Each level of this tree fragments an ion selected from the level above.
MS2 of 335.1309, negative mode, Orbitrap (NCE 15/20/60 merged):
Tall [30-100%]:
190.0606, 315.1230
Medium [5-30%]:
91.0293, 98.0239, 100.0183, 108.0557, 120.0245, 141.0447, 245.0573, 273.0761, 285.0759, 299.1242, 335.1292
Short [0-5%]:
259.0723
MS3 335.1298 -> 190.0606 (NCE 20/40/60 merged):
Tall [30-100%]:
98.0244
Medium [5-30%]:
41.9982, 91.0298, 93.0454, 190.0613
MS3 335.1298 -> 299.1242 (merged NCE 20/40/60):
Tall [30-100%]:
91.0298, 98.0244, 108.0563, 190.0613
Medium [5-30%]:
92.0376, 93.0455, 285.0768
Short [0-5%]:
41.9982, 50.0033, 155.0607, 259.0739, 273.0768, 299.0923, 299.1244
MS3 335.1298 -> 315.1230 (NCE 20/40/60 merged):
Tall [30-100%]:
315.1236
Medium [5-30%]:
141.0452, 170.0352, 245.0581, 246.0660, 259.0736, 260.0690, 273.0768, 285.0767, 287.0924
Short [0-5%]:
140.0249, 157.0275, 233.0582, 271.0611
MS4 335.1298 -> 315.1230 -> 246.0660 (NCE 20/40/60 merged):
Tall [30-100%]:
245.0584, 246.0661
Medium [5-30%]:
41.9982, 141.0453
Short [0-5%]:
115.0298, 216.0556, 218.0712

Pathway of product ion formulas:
C19H16FN4O- -(FH)-> C19H15N4O- -(C4H7N)-> C15H8N3O-
Question: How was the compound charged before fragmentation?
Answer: [M-H]-
Question: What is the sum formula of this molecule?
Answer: C19H17FN4O
Question: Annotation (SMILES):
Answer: N#Cc1ccc(C(=O)NN=Cc2ccc(N3CCCC3)cc2)c(F)c1
